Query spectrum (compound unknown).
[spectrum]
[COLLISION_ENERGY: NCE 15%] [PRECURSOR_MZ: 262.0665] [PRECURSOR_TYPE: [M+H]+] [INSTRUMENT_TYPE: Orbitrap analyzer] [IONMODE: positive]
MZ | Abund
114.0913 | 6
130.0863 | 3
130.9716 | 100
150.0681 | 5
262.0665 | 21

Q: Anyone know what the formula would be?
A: C11H16ClNO2S
Q: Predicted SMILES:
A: CCN(CCCC(=O)O)Cc1ccc(Cl)s1
